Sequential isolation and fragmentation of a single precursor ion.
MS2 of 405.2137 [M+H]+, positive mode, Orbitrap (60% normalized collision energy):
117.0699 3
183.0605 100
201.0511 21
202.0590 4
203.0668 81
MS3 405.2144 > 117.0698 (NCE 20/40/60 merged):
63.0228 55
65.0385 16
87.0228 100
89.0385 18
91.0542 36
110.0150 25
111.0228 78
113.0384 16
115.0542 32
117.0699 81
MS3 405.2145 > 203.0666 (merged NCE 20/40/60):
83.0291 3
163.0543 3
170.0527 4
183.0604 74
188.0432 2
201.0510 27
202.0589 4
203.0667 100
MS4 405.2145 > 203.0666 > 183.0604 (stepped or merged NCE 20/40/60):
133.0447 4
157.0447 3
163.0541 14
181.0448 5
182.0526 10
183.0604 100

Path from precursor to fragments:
C26H27F2N2+ -(C17H18F2N2)-> C9H9+
C26H27F2N2+ -(C13H18N2)-> C13H9F2+ -(FH)-> C13H8F+
{"formula": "C26H26F2N2", "smiles": "Fc1ccc(C(c2ccc(F)cc2)N2CCN(CC=Cc3ccccc3)CC2)cc1", "name": "flunarizine"}
